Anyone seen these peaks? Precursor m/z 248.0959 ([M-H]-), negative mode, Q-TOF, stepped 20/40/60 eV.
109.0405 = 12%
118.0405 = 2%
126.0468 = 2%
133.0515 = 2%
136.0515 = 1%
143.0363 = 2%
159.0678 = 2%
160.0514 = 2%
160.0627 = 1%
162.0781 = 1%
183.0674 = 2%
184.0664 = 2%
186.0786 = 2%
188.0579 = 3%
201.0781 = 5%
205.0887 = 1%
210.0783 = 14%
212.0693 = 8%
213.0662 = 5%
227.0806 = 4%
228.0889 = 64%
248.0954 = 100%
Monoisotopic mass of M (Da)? 249.1026
Determine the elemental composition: C11H12FN5O
Assigned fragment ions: 228.0889 C11H10N5O-; 210.0783 C11H8N5-; 109.0405 C5H5N2O-
Annotation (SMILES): Cc1cc(=O)[nH]c(CNc2ncnc(C)c2F)n1
